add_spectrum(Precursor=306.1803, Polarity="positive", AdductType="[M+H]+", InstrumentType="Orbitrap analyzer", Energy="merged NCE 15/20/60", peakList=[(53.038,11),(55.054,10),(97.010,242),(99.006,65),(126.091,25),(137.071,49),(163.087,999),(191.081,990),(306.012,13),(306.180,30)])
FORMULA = C16H23N3O3
FRAGMENTS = 191.081 C10H11N2O2+; 163.087 C9H11N2O+; 137.071 C7H9N2O+
SMILES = CC(C(=O)NCC1CCOCC1)n1nc2c(cc1=O)CCC2
